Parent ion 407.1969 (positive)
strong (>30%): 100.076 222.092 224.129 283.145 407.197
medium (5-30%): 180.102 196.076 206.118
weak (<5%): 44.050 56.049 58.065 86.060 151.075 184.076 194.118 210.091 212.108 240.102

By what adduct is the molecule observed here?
[M+H]+
What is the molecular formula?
C24H26N2O4
What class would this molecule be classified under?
Organoheterocyclic compounds > Indoles and derivatives > Carbazoles
Annotation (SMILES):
c1cccc2[nH]c3cccc(OCC(O)CNCCOc4ccccc4OC)c3c12
Name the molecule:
carvedilol
Instrument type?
Orbitrap ID-X
Which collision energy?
NCE 20
